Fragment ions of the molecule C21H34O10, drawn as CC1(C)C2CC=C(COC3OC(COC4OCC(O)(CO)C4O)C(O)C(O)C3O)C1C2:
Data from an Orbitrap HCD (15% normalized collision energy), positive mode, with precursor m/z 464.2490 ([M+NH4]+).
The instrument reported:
TALL (over 30%):
133.049 [C5H9O4+] 135.117 [C10H15+] 115.039 [C5H7O3+] 93.070 [C7H9+] 295.103 [C11H19O9+] 267.159 [C15H23O4+] 150.076
MEDIUM (5 to 30%):
259.081 [C11H15O7+]
